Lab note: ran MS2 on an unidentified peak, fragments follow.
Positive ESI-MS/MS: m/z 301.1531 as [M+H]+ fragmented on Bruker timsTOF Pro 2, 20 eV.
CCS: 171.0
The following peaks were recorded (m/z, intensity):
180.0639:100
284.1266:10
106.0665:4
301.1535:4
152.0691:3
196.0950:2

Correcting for [M+H]+, the parent compound comes out at 301.1531 - 1.0073 = 300.1458 Da.
30 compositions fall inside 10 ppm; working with C15H19F3N2O (+2.9 ppm; RDBE 6).
Breaking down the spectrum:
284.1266 C15H17F3NO+, loss of ammonia (H3N)
180.0639 C7H9F3NO+, loss of C8H11N
152.0691 C6H9F3N+, loss of C9H11NO
The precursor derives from 3-amino-3-phenyl-1-[4-(trifluoromethyl)piperidin-1-yl]propan-1-one (C15H19F3N2O), SMILES NC(CC(=O)N1CCC(C(F)(F)F)CC1)c1ccccc1.
